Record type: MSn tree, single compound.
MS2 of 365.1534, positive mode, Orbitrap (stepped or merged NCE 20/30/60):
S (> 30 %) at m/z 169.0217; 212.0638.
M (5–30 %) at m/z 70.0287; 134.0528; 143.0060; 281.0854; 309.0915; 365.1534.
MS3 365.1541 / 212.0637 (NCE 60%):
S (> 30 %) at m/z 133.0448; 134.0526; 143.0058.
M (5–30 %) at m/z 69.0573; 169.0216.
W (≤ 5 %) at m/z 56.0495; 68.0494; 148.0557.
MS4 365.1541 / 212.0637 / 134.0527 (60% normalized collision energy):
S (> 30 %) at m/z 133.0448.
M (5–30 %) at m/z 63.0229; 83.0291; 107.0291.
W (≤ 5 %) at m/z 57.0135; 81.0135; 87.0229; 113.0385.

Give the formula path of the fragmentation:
C18H23ClFN4O+, minus C7H11N3O gives C11H12ClFN+, minus C2H5ClN gives C9H7F+
Question: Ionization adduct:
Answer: [M+H]+
Question: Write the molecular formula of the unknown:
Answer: C18H22ClFN4O
Question: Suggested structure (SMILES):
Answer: CC(C)(C)n1cc(C(=O)N2CCCC2Cc2c(F)cccc2Cl)nn1
